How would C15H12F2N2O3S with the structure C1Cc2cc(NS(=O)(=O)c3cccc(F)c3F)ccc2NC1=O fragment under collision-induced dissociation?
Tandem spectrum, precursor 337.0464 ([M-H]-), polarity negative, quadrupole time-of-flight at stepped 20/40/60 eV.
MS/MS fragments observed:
(160.0648 10) (161.0718 11)(C9H9N2O-) (211.0680 7) (225.0473 10) (251.0626 11) (253.0799 19) (273.0844 6) (337.0473 100)(C15H11F2N2O3S-)
Ion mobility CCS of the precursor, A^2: 173.2
